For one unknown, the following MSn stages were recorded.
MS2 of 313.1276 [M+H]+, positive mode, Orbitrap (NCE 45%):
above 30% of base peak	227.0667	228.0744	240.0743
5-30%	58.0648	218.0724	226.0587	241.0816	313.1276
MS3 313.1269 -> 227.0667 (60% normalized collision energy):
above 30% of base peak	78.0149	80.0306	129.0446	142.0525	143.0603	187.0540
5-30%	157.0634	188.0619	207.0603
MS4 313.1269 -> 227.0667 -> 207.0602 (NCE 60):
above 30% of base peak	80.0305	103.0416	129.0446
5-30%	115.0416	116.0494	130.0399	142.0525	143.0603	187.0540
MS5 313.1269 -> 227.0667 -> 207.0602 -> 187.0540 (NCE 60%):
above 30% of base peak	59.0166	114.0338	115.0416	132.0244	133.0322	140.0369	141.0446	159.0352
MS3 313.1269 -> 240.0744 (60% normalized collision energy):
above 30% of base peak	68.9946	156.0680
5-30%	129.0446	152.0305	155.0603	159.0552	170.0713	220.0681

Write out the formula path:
C14H16F3N4O+ -(C3H7NO)-> C11H9F3N3+
1. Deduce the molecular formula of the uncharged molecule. C14H15F3N4O
2. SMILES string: c1cccc2nc(C(F)(F)F)nc(N(C)CC(=O)NCC)c12
